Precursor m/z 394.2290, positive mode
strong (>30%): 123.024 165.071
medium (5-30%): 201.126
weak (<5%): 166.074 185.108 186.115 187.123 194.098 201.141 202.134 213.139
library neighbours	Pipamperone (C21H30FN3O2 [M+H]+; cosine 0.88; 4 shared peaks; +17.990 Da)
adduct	[M+H]+
neutral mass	393.2216
candidate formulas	C24H28FN3O (+0.2 ppm), C16H30ClF2N7 (-0.5 ppm), C16H32FN5O3S (+1.9 ppm), C14H29F2N9S (-4.4 ppm); 26 CHNOPSFCl formulas within 5 ppm
formula	C24H28FN3O
precursor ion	C24H29FN3O+
fragments	213.139 C14H17N2+; 187.123 C12H15N2+; 185.108 C12H13N2+; 165.071 C10H10FO+; 123.024 C7H4FO+
class	Carbonyl compounds
name	lumateperone
smiles	CN1CCN2c3c(cccc31)C1CN(CCCC(=O)c3ccc(F)cc3)CCC12
instrument	Orbitrap ID-X
collision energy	45% (normalized)
